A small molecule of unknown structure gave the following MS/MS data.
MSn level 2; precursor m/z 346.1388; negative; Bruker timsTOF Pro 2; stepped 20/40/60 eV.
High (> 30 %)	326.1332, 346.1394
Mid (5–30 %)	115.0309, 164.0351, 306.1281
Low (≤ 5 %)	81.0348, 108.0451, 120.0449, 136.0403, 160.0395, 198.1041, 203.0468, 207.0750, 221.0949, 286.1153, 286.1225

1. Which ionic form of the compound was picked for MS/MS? [M-H]-
2. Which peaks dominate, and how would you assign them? 326.1332 C15H18F2N3O3-, 306.1281 C15H17FN3O3-, 286.1225 C15H16N3O3-, 221.0949 C11H13N2O3-, 164.0351 C8H6NO3-, 136.0403 C7H6NO2-
3. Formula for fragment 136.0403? C7H6NO2-
4. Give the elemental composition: C15H20F3N3O3
5. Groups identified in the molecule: amide; tertiary amine; piperazine; furan; trifluoromethyl
6. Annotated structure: O=C(CNC(=O)c1ccoc1C)N1CCN(CC(F)(F)F)C(C)C1
7. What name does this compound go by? 2-methyl-N-{2-[3-methyl-4-(2,2,2-trifluoroethyl)piperazin-1-yl]-2-oxoethyl}furan-3-carboxamide
